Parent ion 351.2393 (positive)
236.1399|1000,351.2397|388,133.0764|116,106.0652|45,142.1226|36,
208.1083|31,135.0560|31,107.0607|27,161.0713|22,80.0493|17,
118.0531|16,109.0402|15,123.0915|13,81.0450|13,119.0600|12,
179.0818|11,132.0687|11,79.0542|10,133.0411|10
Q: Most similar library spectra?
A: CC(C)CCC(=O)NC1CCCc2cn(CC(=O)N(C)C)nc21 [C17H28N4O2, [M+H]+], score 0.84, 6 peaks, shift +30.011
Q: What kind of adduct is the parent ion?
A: [M+H]+
Q: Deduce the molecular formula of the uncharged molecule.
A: C18H30N4O3
Q: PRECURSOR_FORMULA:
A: C18H31N4O3+
Q: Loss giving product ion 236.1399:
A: C6H13NO
Q: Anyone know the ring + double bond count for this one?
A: 6
Q: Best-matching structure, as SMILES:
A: CC1CN(CCN(C)C(=O)c2c[nH]nc2C2CCOCC2)CC(C)O1
Q: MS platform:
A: Bruker timsTOF Pro 2
Q: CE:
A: stepped 20/40/60 eV
Q: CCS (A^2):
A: 180.6
